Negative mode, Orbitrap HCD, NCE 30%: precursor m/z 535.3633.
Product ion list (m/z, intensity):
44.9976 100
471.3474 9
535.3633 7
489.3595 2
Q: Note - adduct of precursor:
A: [M+HCOO]-
Q: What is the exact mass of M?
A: 490.3658
Q: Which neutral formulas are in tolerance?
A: C30H50O5 (-1.5 ppm), C31H54S2 (-3.3 ppm), C31H46N4O (-4.2 ppm); 20 CHNOPSFCl formulas within 5 ppm
Q: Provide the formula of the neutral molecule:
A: C30H50O5
Q: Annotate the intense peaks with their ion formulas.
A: 471.3474 C30H47O4-
Q: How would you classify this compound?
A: Lipids and lipid-like molecules > Prenol lipids
Q: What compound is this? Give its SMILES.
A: C(C(C)C1=C2CC(O)C3C4(C)CCC(=O)C(C)(C)C4CCC3(C)C2(C)CC1)C(O)C(O)C(C)(C)O
Q: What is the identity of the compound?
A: Alisol A
